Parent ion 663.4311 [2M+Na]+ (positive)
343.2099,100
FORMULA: C17H28N4O2
INSTRUMENT: Bruker timsTOF Pro 2
COLLISION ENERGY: 20 eV
CCS: 244.2
